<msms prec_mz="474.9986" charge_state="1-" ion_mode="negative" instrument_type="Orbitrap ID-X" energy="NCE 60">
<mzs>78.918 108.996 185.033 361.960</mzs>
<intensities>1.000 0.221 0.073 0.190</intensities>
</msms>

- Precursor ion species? [M+Cl]-
- What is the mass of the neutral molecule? 440.0296
- Write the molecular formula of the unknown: C17H15BrF2N4O3
- Structural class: Benzene and substituted derivatives / Benzoic acids and derivatives
- Groups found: amide, alcohol, aniline nitrogen, benzene ring, imidazole, aryl fluoride, aryl bromide
- SMILES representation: Cn1cnc2c(F)c(Nc3ccc(Br)cc3F)c(C(=O)NOCCO)cc21
- Name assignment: Binimetinib
